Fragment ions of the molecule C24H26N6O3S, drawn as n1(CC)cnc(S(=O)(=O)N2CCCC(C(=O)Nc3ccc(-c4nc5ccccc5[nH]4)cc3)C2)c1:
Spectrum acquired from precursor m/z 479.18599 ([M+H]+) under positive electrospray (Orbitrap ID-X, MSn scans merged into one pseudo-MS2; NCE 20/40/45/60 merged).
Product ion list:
479.18490 / 86% C24H27N6O3S+
270.09069 / 12% C11H16N3O3S+
210.10260 / 74% C13H12N3+
206.12881 / 24%
177.03290 / 100%
159.02224 / 9% C5H7N2O2S+
143.02723 / 7% C5H7N2OS+
123.06639 / 6%
97.07592 / 10% C5H9N2+
95.06027 / 11% C5H7N2+
92.04936 / 30% C6H6N+
69.04466 / 7% C3H5N2+
67.02896 / 7% C3H3N2+
65.03848 / 18% C5H5+
56.04939 / 35% C3H6N+
42.03383 / 6% C2H4N+
